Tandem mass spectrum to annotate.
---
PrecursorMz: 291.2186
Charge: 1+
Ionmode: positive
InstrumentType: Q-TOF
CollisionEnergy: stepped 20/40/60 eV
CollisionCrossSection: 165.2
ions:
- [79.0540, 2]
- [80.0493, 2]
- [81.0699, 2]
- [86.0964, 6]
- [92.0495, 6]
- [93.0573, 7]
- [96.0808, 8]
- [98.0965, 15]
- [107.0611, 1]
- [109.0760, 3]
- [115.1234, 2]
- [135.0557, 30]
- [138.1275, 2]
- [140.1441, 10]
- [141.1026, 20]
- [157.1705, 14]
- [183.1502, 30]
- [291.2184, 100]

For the [M+H]+ case the neutral comes to 291.2186 - 1.0073 = 290.2113 Da.
Within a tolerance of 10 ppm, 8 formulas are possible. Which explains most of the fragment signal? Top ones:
C13H27FN4O2 -1.7 ppm, 73%
C16H26N4O +2.3 ppm, 100%
C9H23FN10 +7.6 ppm, 77%
Fragments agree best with C16H26N4O, which has 6 rings plus double bonds and a +2.3 ppm error.
Fragment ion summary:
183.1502 C10H19N2O+, loss of C6H8N2
157.1705 C9H21N2+, loss of C7H6N2O
141.1026 C7H13N2O+, loss of C9H14N2
140.1441 C9H18N+, loss of C7H9N3O
135.0557 C7H7N2O+, loss of C9H20N2
98.0965 C6H12N+, loss of C10H15N3O
96.0808 C6H10N+, loss of C10H17N3O
Substructures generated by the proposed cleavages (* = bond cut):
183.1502 *C(=O)NCC1CCCN(C(C)C)C1
157.1705 *NCC1CCCN(C(C)C)C1
141.1026 *C(=O)NCC1CCCN(*)C1
140.1441 *CC1CCCN(C(C)C)C1
Verdict: CC(C)N1CCCC(CNC(=O)NCc2ccncc2)C1 (formula C16H26N4O).
